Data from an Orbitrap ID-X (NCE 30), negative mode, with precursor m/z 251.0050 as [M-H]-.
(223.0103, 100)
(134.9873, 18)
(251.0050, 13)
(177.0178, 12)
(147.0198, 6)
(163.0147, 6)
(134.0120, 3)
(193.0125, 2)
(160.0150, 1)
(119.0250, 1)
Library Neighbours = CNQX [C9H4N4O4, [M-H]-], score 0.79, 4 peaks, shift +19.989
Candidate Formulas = C10H9N2O2PS (+0.2 ppm), C8H12O5S2 (-1.3 ppm), C9H5FN4O2S (+2.2 ppm), C8H4N4O6 (-3.2 ppm); 17 CHNOPSFCl formulas within 5 ppm
Formula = C8H4N4O6
Fragments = 223.0103 C7H3N4O5-; 177.0178 C7H3N3O3-
Smiles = [O-][N+](=O)c1cc2[nH]c(=O)c(=O)[nH]c2cc1[N+](=O)[O-]
Name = dnqx
